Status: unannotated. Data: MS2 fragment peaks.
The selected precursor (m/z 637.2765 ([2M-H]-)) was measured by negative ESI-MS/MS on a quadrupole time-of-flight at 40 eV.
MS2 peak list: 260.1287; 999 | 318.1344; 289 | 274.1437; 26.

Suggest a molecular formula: C17H21NO5. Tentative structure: c1cc(C(=O)NC2(C)CCOC2C2CC2)ccc1OCC(=O)O.
